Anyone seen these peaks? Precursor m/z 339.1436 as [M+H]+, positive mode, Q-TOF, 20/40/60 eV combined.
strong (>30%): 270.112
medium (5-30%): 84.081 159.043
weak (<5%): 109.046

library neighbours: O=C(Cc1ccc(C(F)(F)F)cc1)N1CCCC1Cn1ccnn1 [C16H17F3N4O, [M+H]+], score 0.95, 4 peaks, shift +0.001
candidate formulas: C16H17F3N4O (+2.6 ppm), C14H22N6S2 (+4.7 ppm), C13H23F5O2S (+7.2 ppm), C12H24Cl2N6O (-7.5 ppm); 56 CHNOPSFCl formulas within 10 ppm
formula: C16H17F3N4O
precursor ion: C16H18F3N4O+
groups: amide; benzene ring; pyrrolidine; trifluoromethyl
smiles: O=C(Cc1ccccc1C(F)(F)F)N1CCCC1Cn1ccnn1
